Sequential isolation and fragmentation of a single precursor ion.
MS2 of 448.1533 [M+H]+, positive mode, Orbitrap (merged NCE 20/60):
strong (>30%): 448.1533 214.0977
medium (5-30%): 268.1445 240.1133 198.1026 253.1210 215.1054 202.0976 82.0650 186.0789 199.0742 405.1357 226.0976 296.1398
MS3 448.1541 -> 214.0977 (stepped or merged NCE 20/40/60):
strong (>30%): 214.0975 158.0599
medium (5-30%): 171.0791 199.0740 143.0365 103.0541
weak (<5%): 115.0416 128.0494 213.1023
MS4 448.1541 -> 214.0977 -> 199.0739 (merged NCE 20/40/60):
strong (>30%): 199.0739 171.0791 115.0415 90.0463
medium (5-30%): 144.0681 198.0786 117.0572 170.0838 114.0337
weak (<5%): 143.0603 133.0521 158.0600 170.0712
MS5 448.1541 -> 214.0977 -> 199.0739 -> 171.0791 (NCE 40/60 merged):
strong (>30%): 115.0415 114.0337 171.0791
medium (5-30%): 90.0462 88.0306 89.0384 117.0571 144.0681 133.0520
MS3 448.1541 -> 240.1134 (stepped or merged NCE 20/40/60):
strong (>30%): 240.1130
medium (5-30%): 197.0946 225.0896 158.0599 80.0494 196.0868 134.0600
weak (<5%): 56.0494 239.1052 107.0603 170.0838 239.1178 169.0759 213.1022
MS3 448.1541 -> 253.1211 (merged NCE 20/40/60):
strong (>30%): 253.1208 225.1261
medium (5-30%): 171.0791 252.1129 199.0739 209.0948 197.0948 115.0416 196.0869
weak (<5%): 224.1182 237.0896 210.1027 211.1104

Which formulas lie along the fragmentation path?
C24H23ClN5O2+ -(C12H11ClN2O)-> C12H12N3O+ -(CH3)-> C11H9N3O+ -(CO)-> C10H9N3+
C24H23ClN5O2+ -(C10H9ClN2O)-> C14H14N3O+
Formula	C24H22ClN5O2
Smiles	COc1ccc(-c2cc(N3CCC(C(=O)Nc4cc(Cl)ccc4C#N)CC3)ncn2)cc1
